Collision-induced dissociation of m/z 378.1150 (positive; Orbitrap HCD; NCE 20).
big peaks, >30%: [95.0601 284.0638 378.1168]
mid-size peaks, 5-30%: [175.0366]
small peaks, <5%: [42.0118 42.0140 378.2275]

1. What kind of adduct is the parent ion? [M]+
2. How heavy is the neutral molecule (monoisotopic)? 378.1150
3. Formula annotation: C20H18N4O2S
4. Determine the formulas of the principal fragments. 95.0601 C5H7N2+
